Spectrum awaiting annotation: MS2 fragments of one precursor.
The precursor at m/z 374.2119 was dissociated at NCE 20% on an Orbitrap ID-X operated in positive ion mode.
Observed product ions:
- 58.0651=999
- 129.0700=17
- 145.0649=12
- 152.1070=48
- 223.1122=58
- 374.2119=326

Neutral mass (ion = [M+H]+): 374.2119 - 1.0073 = 373.2046 Da.
Neutral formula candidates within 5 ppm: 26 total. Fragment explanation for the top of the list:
C25H27NO2 +1.2 ppm, 100%
C22H28FNO3 -1.9 ppm, 100%
C15H25F2N7O2 +2.3 ppm, 100%
Tie-break: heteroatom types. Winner C25H27NO2 (+1.2 ppm, RDBE 13); runner-up C22H28FNO3 needs more element kinds.
Explained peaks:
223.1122 C16H15O+, loss of C9H13NO
152.1070 C9H14NO+, loss of C16H14O
58.0651 C3H8N+, loss of C22H20O2
Substructure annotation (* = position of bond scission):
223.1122 *C(=C(CC)c1ccccc1)c1ccc(O)cc1
152.1070 *c1ccc(OCCNC)cc1
58.0651 *CCNC
Based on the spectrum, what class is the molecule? Phenylpropanoids and polyketides > Stilbenes
Name: Endoxifen; Formula: C25H27NO2; SMILES: CCC(=C(c1ccc(O)cc1)c1ccc(OCCNC)cc1)c1ccccc1
